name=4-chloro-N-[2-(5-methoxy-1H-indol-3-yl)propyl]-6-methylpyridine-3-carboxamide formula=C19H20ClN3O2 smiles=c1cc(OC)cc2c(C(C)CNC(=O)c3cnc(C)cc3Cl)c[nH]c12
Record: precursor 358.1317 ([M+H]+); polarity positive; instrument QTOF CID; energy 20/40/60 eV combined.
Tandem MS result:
126.011 (73) | 130.066 (54) | 132.045 (89) | 145.089 (70) | 147.068 (209) | 154.006 (123) | 157.089 (56) | 158.060 (61) | 160.076 (82) | 173.084 (230) | 188.108 (999) | 358.132 (191)
Collision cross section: 175.7
